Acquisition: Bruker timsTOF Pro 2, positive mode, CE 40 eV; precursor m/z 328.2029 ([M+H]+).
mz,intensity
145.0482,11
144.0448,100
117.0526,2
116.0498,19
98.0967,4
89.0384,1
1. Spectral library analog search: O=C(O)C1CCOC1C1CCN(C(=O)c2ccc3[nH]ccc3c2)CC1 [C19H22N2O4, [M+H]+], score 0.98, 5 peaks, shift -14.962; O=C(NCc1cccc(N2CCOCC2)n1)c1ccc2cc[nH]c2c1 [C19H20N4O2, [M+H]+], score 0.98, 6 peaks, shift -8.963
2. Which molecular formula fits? C19H25N3O2
3. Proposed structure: O=C(NC1CCN(CC2CCOC2)CC1)c1ccc2[nH]ccc2c1
